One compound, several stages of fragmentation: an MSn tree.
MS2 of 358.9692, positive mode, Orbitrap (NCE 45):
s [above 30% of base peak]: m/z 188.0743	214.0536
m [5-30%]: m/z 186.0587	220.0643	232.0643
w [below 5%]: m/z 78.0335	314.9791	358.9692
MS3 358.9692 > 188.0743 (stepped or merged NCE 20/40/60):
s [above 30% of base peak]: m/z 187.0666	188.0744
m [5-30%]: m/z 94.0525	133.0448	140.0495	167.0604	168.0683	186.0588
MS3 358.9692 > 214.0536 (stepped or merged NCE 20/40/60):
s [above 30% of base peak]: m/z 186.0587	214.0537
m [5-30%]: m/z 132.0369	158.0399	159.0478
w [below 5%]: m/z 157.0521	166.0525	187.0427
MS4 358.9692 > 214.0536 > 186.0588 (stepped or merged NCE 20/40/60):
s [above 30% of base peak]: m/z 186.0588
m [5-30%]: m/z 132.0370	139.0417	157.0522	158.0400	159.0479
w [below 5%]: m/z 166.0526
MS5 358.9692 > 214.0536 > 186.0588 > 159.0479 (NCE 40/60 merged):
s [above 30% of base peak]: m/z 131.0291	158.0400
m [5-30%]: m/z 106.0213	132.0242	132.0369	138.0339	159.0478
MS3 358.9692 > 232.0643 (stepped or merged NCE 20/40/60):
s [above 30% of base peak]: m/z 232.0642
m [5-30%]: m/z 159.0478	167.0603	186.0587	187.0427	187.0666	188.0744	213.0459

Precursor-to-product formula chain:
C12H9FIN2O2+ -(CIO2)-> C11H9FN2+
C12H9FIN2O2+ -(H2IO)-> C12H7FN2O+ -(CO)-> C11H7FN2+ -(CHN)-> C10H6FN+
C12H9FIN2O2+ -(I)-> C12H9FN2O2+
Which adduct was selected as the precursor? [M+H]+. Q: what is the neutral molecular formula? C12H8FIN2O2. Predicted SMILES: O=C(O)c1ccncc1Nc1ccc(I)cc1F.
